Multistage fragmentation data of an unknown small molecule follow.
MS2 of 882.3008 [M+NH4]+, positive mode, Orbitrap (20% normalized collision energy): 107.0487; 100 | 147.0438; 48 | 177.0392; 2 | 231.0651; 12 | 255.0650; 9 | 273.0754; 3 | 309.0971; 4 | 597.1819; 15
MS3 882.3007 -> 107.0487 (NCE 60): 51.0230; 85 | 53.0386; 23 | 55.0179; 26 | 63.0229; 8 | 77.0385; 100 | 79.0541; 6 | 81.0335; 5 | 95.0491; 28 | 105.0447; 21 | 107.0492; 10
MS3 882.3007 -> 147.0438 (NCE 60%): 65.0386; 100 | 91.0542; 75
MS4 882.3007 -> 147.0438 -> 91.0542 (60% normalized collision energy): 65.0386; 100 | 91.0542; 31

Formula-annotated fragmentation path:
C40H52NO21+ -(C31H45NO19)-> C9H7O2+ -(C2O2)-> C7H7+
Formula	C40H48O21
Smiles	CC(C)CC1(C(=O)OCc2ccc(OC3OC(CO)C(O)C(O)C3O)cc2)CC(=O)OC(C(=O)O)CC(=O)OCC2OC(O1)C(OC(=O)C=Cc1ccc(O)cc1)C(O)C2O
